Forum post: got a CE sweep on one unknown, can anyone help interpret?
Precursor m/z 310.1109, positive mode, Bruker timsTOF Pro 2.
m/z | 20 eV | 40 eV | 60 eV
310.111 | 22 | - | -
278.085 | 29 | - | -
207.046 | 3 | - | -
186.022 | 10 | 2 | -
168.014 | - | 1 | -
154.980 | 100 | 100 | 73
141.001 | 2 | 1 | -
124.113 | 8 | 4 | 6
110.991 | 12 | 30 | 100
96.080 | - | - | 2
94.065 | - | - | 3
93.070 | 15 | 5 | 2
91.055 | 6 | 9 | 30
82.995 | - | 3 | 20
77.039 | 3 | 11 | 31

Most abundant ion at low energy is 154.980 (C6H3O3S+); at high energy it is 110.991 (C5H3OS+).
Adduct	[M+H]+
Fragments	278.085 C14H16NO3S+, 186.022 C7H8NO3S+, 154.980 C6H3O3S+, 110.991 C5H3OS+, 93.070 C7H9+, 91.055 C7H7+, 82.995 C4H3S+, 77.039 C6H5+
Formula	C15H19NO4S
Smiles	COC1CC(N(C)C(=O)c2ccc(C(=O)O)s2)C12CCC2
